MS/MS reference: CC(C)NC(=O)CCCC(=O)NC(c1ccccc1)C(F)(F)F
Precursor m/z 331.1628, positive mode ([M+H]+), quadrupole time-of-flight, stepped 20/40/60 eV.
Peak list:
strong (above 30% of base peak): 156.103 [C8H14NO2+]; 159.043 [C8H6F3+]; 109.046; 114.056 [C5H8NO2+]; 272.090 [C13H13F3NO2+]; 86.061 [C4H8NO+]
medium (5-30%): 128.108 [C7H14NO+]; 244.095 [C12H13F3NO+]; 331.163 [C16H22F3N2O2+]
weak (below 5%): 139.036 [C5H6F3O+]
CCS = 180.5
